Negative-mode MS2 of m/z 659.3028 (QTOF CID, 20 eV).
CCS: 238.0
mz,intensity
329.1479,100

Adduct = [2M-H]-
Formula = C16H21F3N2O2
